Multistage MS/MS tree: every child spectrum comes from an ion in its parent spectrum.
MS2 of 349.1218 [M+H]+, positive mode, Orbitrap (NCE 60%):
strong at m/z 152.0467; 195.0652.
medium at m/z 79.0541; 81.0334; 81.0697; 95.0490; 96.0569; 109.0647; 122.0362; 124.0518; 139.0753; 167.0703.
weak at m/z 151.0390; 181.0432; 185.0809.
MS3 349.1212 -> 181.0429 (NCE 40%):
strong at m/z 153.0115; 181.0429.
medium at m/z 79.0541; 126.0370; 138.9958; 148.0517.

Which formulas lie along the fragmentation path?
C17H21N2O4S+ -(C9H12O3)-> C8H9N2OS+
Elemental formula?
C17H20N2O4S
Structure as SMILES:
COc1cc(C(=O)Nc2nc3c(s2)CCCC3)cc(OC)c1OC
Which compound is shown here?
3,4,5-trimethoxy-N-(4,5,6,7-tetrahydro-1,3-benzothiazol-2-yl)benzamide
